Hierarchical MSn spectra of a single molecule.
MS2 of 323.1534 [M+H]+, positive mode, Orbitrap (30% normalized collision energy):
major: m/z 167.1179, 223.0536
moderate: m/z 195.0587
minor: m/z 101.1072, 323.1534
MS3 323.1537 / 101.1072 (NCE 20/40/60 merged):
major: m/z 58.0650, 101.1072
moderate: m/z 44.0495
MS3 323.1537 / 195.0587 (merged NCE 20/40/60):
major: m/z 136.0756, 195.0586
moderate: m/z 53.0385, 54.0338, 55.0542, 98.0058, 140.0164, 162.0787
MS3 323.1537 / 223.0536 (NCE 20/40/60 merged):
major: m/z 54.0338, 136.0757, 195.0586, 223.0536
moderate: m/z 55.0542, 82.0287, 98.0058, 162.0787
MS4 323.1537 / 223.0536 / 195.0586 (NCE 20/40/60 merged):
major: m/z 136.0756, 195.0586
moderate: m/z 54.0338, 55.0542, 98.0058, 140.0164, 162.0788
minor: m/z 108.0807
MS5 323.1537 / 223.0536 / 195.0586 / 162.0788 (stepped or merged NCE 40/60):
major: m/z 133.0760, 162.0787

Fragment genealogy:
C15H23N4O2S+, minus C10H10N2O2S gives C5H13N2+
C15H23N4O2S+, minus C6H12N2O gives C9H11N2OS+
C15H23N4O2S+, minus C5H12N2 gives C10H11N2O2S+, minus CO gives C9H11N2OS+, minus HS gives C9H10N2O+
Give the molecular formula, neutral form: C15H22N4O2S. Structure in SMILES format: Cc1nc2n(c(=O)c1C)C(CC(=O)N1CCN(C)CC1)CS2.
